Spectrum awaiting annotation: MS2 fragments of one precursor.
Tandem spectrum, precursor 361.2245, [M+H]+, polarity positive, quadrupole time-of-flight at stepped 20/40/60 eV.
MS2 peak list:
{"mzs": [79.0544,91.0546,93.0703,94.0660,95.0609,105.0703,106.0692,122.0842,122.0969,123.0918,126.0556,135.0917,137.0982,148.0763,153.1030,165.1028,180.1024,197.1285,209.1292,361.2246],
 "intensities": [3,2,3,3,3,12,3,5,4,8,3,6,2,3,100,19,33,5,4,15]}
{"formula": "C19H28N4O3", "smiles": "COC1C2CC3CN(C(=O)NCC4CCOC4c4ccnn4C)C1C3C2"}
